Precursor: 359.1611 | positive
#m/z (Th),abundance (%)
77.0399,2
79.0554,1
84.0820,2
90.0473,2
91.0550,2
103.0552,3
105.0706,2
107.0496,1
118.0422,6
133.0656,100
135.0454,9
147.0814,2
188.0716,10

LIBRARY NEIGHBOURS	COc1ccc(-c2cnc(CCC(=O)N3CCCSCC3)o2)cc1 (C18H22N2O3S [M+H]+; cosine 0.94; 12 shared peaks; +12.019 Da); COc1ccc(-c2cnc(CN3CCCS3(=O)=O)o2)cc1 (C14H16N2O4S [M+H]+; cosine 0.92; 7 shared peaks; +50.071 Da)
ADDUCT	[M+H]+
NEUTRAL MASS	358.1529
FORMULA	C19H22N2O5
FRAGMENTS	188.0716 C11H10NO2+; 135.0454 C8H7O2+
SMILES	COc1ccc(-c2cnc(CCC(=O)N3CCC(C)(C(=O)O)C3)o2)cc1
NAME	1-{3-[5-(4-methoxyphenyl)-1,3-oxazol-2-yl]propanoyl}-3-methylpyrrolidine-3-carboxylic acid
INSTRUMENT	Bruker timsTOF Pro 2
COLLISION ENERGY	60 eV
CCS	191.8
